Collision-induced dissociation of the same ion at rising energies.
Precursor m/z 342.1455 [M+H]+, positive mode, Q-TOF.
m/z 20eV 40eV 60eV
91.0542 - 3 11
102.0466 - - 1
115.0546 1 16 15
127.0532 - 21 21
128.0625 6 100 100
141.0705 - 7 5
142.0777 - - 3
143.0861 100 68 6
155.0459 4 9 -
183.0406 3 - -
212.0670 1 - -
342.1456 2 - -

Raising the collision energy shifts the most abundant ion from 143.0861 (C11H11+) to 128.0625 (C10H8+).
fragments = 143.0861 C11H11+; 128.0625 C10H8+; 127.0532 C10H7+; 115.0546 C9H7+
formula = C18H19N3O4
smiles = CCN1C(=O)C(=O)N(CC(=O)N2CC=C(c3ccccc3)CC2)C1=O
